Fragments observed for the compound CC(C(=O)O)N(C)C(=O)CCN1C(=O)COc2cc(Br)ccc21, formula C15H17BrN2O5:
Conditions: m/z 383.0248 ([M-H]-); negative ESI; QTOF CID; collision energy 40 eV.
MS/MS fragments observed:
78.9180 <10> [Br-]
110.0611 <5> [C6H8NO-]
112.0772 <3> [C6H10NO-]
156.0663 <6> [C7H10NO3-]
195.9407 <3> [C7H3BrNO-]
197.9558 <45> [C7H5BrNO-]
225.9505 <100> [C8H5BrNO2-]
